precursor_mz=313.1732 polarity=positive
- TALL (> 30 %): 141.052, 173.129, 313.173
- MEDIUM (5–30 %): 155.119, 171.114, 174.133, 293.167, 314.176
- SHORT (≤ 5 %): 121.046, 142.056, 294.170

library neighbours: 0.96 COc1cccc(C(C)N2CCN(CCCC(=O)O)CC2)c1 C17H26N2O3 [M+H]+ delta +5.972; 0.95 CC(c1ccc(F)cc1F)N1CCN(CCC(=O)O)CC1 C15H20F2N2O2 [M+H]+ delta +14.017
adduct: [M+H]+
neutral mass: 312.1649
formula: C16H22F2N2O2
neutral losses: FH (hydrogen fluoride) to 293.167
smiles: CC(c1ccc(F)cc1F)N1CCN(CCCC(=O)O)CC1
name: 4-{4-[1-(2,4-difluorophenyl)ethyl]piperazin-1-yl}butanoic acid
instrument: Bruker timsTOF Pro 2
collision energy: 20 eV
